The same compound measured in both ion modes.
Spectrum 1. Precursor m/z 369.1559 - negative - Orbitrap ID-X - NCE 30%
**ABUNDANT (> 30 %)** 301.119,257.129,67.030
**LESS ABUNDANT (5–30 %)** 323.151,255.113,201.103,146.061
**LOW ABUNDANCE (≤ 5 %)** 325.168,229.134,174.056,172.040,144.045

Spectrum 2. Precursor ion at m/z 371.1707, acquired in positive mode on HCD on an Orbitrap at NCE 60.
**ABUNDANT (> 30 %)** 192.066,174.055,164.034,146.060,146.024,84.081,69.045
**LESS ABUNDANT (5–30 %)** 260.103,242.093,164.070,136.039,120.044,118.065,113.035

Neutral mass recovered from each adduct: 370.1632 from 369.1559 as [M-H]-, 370.1634 from 371.1707 as [M+H]+.
Give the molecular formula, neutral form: C19H22N4O4
Write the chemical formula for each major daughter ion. from the [M-H]- precursor, 301.119 C16H17N2O4-; 257.129 C15H17N2O2-; 255.113 C15H15N2O2-; 201.103 C12H13N2O-; 67.030 C3H3N2-
Predicted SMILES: C1CCN(C(=O)c2cccc(NC(=O)CCn3ccnc3)c2)C(C(=O)O)C1
